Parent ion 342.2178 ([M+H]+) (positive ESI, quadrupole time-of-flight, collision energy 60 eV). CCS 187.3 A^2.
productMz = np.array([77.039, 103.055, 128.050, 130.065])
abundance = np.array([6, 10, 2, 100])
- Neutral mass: 341.2103
- Precursor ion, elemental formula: C20H28N3O2+
- Which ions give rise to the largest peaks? 130.065 C9H8N+; 103.055 C8H7+; 77.039 C6H5+
- Formula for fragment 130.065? C9H8N+
- The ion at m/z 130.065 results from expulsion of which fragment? C11H20N2O2
- Marker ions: 77.039 = phenyl
- Elemental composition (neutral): C20H27N3O2
- Double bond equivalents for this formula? 9
- What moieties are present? amide, tertiary amine, benzene ring, indole, piperidine
- Translate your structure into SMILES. NC(=O)C1CCOC1CC1CCN(Cc2cccc3[nH]ccc23)CC1
- What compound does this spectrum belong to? (2R,3R)-2-({1-[(1H-indol-4-yl)methyl]piperidin-4-yl}methyl)oxolane-3-carboxamide
